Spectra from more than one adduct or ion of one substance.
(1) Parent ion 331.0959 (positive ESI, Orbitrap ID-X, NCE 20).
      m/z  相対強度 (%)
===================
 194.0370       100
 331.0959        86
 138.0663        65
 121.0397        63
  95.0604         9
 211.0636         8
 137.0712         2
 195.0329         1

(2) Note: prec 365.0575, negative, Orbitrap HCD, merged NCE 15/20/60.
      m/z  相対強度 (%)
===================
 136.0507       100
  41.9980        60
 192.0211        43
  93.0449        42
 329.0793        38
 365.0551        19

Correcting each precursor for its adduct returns 330.0886 from 331.0959 as [M+H]+; 330.0881 from 365.0575 as [M+Cl]-.
formula: C16H15ClN4O2
fragments: from the [M+Cl]- precursor, 41.9980 CNO-
smiles: O=C(Nc1cccnc1)NC1CC(=O)N(c2ccc(Cl)cc2)C1
